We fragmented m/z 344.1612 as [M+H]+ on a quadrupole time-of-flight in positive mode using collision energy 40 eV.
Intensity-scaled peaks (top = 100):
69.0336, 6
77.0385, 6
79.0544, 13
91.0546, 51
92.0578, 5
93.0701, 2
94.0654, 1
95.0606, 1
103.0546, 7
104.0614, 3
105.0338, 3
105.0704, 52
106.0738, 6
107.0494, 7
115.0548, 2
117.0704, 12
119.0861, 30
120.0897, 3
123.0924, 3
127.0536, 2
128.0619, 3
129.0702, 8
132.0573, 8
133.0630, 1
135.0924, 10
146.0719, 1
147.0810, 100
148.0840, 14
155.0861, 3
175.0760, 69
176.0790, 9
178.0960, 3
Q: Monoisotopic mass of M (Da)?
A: 343.1532
Q: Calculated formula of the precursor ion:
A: C18H22N3O4+
Q: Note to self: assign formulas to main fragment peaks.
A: 175.0760 C11H11O2+; 147.0810 C10H11O+; 119.0861 C9H11+; 105.0704 C8H9+; 91.0546 C7H7+
Q: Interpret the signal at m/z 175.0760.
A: C11H11O2+
Q: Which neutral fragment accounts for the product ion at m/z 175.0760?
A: C7H11N3O2
Q: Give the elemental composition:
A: C18H21N3O4
Q: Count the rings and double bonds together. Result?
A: 10
Q: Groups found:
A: amide; morpholine; furan
Q: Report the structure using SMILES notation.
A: Cc1nnc(C2CN(C(=O)c3cc(C4CC4)oc3C3CC3)CCO2)o1
Q: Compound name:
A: 4-(2,5-dicyclopropylfuran-3-carbonyl)-2-(5-methyl-1,3,4-oxadiazol-2-yl)morpholine
